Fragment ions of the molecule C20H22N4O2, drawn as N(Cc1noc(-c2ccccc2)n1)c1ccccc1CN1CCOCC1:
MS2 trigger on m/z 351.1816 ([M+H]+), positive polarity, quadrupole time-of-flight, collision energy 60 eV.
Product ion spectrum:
Ion m/z   int
===================
77.0397   72
91.0552   100
105.0345  77
117.0583  19
118.0658  41
